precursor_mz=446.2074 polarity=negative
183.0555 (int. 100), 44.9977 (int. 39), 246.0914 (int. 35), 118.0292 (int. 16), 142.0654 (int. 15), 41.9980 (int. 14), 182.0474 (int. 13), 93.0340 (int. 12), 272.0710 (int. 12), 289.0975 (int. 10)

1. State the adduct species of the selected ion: [M+HCOO]-
2. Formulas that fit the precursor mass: C14H29F2N5O6 (+1.5 ppm), C18H37Cl2NO4 (-1.9 ppm), C25H27N3O2 (-2.8 ppm); 38 CHNOPSFCl formulas within 5 ppm
3. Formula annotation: C25H27N3O2
4. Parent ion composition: C26H28N3O4-
5. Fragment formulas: 246.0914 C17H12NO-; 183.0555 C11H7N2O-; 142.0654 C10H8N-; 118.0292 C7H4NO-; 41.9980 CNO-
6. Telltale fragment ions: 41.9980 = cyanate
7. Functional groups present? amide, tertiary amine, benzene ring, pyridine, piperidine
8. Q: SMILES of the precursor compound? Cc1nc2ccccc2cc1C(=O)NC1CC2(CCN(C)CC2)Oc2ccccc21
9. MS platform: Orbitrap ID-X
10. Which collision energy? NCE 60
